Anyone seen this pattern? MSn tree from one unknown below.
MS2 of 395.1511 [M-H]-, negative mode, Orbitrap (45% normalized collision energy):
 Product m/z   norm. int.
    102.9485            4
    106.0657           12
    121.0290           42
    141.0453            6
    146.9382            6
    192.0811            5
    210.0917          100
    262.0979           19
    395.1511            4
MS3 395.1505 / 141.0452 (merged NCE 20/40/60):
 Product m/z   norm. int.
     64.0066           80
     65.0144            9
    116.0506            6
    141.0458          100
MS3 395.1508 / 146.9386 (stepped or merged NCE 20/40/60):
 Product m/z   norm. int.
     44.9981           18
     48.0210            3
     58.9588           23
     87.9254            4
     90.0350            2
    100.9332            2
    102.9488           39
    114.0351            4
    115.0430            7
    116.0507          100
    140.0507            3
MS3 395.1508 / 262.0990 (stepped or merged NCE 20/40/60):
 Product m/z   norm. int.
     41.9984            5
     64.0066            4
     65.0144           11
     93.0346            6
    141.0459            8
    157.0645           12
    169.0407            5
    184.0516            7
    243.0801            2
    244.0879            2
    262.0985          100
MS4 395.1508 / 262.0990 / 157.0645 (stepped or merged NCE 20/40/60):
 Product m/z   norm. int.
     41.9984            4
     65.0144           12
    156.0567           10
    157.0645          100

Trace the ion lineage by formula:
C24H19N4O2-, minus C15H14N2O2 gives C9H5N2-
C24H19N4O2-, minus C8H7NO gives C16H12N3O-, minus C7H5O gives C9H7N3-
{"formula": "C24H20N4O2", "smiles": "Cc1ccccc1NC(=O)c1cnn(-c2ccccc2)c1NC(=O)c1ccccc1"}
